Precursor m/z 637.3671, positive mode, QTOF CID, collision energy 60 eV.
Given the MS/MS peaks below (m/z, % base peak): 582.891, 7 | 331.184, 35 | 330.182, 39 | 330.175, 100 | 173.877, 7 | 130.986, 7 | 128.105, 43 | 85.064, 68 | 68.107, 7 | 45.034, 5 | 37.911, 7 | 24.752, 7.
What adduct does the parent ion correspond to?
[2M+Na]+
Chemical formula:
C16H25N3O3
Major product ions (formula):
128.105 C7H14NO+; 85.064 C5H9O+; 45.034 C2H5O+
Groups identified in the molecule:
amide; methoxy; tertiary amine; pyrrolidine
Structural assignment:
COC1CC(CN(C)C(=O)c2coc(CC3CC3)n2)N(C)C1
